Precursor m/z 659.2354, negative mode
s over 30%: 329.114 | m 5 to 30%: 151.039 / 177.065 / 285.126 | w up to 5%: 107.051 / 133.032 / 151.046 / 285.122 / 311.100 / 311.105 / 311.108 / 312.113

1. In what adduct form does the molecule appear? [2M-H]-
2. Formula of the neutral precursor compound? C17H18N2O5
3. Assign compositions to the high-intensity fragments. 329.114 C17H17N2O5-; 285.126 C16H17N2O3-; 151.039 C8H7O3-; 107.051 C7H7O-
4. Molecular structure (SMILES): O=C(O)C1CC=CCC1C(=O)Nc1ccc(N2CCOC2=O)cc1
5. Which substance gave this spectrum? 6-{[4-(2-oxo-1,3-oxazolidin-3-yl)phenyl]carbamoyl}cyclohex-3-ene-1-carboxylic acid
6. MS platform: Bruker timsTOF Pro 2
7. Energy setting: 40 eV
8. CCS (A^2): 245.7
